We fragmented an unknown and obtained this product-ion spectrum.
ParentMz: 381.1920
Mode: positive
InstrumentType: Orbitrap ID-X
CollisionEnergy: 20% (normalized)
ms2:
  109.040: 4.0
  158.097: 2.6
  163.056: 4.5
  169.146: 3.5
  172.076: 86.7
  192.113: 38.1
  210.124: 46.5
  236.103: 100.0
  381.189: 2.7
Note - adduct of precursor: [M+H]+
What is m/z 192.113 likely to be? C10H14N3O+
m/z 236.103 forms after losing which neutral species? C10H11N
Formula: C21H24N4O3
Calculate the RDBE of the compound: 12
Groups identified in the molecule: carboxylic acid, amide, benzene ring, indole, piperidine, pyrazole
Predicted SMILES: Cc1cc(C)c2cc(C(=O)N3CCC(n4ncc(C(=O)O)c4C)CC3)[nH]c2c1
